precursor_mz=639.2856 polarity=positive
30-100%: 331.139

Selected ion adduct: [2M+Na]+
Give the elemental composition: C14H20N4O4
DBE: 7
Instrument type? Bruker timsTOF Pro 2
Collision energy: 20/40/60 eV combined
CCS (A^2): 258.5
